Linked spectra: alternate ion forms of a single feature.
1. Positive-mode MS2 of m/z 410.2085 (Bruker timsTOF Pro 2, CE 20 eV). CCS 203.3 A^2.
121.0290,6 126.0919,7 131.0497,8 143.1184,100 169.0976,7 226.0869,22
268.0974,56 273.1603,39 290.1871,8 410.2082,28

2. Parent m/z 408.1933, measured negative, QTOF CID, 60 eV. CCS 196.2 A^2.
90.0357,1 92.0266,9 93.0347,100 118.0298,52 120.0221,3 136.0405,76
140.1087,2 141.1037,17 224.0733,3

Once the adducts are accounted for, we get 409.2012 from 410.2085 as [M+H]+, 409.2006 from 408.1933 as [M-H]-.
{"formula": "C23H27N3O4", "fragments": "from the [M-H]- precursor, 141.1037 C7H13N2O-; 136.0405 C7H6NO2-; 118.0298 C7H4NO-; 93.0347 C6H5O-", "smiles": "NC(=O)CC1CCCN(C(=O)CC(NC(=O)c2ccc(O)cc2)c2ccccc2)C1"}
